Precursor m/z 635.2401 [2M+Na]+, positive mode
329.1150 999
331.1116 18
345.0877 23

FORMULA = C12H22N2O5S
INSTRUMENT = Bruker timsTOF Pro 2
COLLISION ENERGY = 20 eV
CCS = 234.5
